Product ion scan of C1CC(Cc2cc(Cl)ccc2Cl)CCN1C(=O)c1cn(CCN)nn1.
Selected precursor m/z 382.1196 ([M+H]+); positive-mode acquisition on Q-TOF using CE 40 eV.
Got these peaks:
strong (>30%): 111.0556 244.0654
medium (5-30%): 68.0501 83.0609 95.0613 158.9768 184.9924 242.0503
Collision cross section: 194.9
